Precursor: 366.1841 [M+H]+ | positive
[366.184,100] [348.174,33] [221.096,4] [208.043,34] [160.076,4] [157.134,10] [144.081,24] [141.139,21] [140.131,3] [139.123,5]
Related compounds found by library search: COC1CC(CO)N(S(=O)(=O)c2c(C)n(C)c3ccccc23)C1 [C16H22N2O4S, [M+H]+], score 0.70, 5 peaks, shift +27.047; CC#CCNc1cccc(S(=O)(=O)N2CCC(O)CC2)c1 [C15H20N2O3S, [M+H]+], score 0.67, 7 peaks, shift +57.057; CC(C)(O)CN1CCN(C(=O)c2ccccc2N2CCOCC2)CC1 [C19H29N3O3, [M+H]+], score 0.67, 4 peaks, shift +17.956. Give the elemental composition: C18H27N3O3S. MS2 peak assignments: 348.174 C18H26N3O2S+, 208.043 C10H10NO2S+, 157.134 C8H17N2O+, 144.081 C10H10N+, 141.139 C8H17N2+. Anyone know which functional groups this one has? alcohol, tertiary amine, sulfonamide, benzene ring, indole, piperazine. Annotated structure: Cc1c(S(=O)(=O)N2CCN(CC(C)(C)O)CC2)c2ccccc2n1C. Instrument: Orbitrap ID-X. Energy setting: NCE 20.
